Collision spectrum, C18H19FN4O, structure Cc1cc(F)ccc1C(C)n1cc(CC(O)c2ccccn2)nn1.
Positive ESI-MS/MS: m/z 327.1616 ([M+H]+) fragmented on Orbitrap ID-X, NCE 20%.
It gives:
108.0444:8 C6H6NO+
118.0651:12
137.0761:57 C9H10F+
145.0760:9
146.0600:13
163.0867:15
173.0824:3 C9H9N4+
191.0927:100 C9H11N4O+
